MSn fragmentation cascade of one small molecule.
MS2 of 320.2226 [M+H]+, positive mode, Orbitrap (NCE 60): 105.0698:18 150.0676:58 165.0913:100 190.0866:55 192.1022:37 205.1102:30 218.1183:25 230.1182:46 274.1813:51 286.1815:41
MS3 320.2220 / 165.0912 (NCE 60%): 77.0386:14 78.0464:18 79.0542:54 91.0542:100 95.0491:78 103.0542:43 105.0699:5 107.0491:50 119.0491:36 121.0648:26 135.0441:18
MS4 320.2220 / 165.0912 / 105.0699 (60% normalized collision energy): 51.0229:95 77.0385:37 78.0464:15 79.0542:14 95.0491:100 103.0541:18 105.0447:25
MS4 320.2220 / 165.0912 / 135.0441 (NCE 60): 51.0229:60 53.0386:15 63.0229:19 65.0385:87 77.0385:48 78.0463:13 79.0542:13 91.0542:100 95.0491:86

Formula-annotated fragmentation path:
C19H30NO3+, minus C9H17NO gives C10H13O2+, minus C2H4O2 gives C8H9+
C19H30NO3+, minus C9H17NO gives C10H13O2+, minus C2H6 gives C8H7O2+
1. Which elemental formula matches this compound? C19H29NO3
2. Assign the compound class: Organoheterocyclic compounds / Tetrahydroisoquinolines
3. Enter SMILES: COc1cc2c(cc1OC)C1CC(O)C(CC(C)C)CN1CC2
